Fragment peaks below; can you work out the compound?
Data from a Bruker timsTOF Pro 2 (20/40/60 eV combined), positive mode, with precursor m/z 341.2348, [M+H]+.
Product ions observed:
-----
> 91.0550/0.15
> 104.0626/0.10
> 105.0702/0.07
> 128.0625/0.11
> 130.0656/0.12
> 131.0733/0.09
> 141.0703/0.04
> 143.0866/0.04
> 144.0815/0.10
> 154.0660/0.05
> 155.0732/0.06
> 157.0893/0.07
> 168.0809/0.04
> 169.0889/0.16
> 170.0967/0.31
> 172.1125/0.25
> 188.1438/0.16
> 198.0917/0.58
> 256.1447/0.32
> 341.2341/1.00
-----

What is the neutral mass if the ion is [M+H]+? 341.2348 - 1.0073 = 340.2275 Da.
Entry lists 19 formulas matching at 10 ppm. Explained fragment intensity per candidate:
C17H29FN4O2 +0.2 ppm, 36%
C12H30ClFN8 +2.7 ppm, 41%
C20H28N4O +3.6 ppm, 100%
C10H26F2N10O +4.7 ppm, 69%
C13H25FN10 +8.1 ppm, 64%
Final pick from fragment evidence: C20H28N4O, at +3.6 ppm, RDBE 9.
Key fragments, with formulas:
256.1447 C15H18N3O+, loss of piperidine (C5H11N)
188.1438 C13H18N+, loss of C7H11N3O
172.1125 C12H14N+, loss of C8H15N3O
170.0967 C12H12N+, loss of C8H17N3O
169.0889 C12H11N+, loss of C8H18N3O
130.0656 C9H8N+, loss of C11H21N3O
91.0550 C7H7+, loss of C13H22N4O; benzyl/tropylium
Suggested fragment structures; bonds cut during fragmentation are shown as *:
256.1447 *Cc1ccc(CN2CCC(c3nc(C)no3)C2)cc1
188.1438 *Cc1ccc(CN2CCCCC2)cc1
172.1125 *c1ccc(CN2CCCCC2)cc1
170.0967 *Cc1ccc(CN2CCC(*)C2)cc1
Compound: Cc1noc(C2CCN(Cc3ccc(CN4CCCCC4)cc3)C2)n1; Formula: C20H28N4O
